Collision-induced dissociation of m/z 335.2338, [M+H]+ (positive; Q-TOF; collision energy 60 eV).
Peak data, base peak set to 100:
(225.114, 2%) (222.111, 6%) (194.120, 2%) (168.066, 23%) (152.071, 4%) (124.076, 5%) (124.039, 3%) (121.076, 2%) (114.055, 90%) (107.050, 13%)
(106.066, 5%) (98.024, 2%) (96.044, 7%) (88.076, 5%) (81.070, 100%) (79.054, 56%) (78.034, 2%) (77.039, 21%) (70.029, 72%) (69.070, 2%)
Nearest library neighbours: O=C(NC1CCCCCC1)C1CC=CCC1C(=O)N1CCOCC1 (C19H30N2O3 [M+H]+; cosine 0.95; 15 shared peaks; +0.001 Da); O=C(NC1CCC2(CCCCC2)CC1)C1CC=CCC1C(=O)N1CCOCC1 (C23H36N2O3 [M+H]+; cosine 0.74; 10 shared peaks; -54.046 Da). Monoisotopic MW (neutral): 334.2256. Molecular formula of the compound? C19H30N2O3. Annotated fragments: 168.066 C8H10NO3+; 114.055 C5H8NO2+; 107.050 C7H7O+; 96.044 C5H6NO+; 81.070 C6H9+; 79.054 C6H7+; 77.039 C6H5+; 70.029 C3H4NO+. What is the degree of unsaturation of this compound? 6. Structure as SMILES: CC(CCC1CC1)NC(=O)C1CC=CCC1C(=O)N1CCOCC1.
